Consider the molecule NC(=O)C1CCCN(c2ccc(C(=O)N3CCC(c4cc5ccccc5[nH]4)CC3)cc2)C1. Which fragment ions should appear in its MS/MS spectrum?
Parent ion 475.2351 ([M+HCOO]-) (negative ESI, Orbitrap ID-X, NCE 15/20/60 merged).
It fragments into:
Weak (up to 5%) at m/z 203.1188 [C12H15N2O-].
Medium (5 to 30%) at m/z 41.9981 [CNO-] / 147.0557 [C8H7N2O-] / 182.0970 [C13H12N-] / 199.1240 [C13H15N2-].
Strong (over 30%) at m/z 44.9977 / 170.0971 [C12H12N-] / 429.2300 [C26H29N4O2-].
